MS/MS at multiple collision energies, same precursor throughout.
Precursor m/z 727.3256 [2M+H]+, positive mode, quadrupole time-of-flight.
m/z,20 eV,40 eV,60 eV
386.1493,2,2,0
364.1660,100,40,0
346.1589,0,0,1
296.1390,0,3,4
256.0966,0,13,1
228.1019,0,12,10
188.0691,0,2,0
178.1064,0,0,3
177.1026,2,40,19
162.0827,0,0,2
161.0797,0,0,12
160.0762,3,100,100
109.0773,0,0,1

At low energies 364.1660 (C21H22N3O3+) dominates the spectrum; 160.0762 (C10H10NO+) does so at high energies.
Formula	C21H21N3O3
Smiles	COc1ccc2[nH]cc(CC(=O)Nc3cccc(NC(=O)C4CC4)c3)c2c1
